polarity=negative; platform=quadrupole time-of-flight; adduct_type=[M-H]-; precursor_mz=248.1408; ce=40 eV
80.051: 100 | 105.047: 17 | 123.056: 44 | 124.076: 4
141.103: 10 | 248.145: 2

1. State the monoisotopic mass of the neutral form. 249.1477
2. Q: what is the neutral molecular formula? C13H19N3O2
3. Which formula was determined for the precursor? C13H18N3O2-
4. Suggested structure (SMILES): Cc1cc[nH]c1C(=O)NC1CCC(=O)NC1(C)C
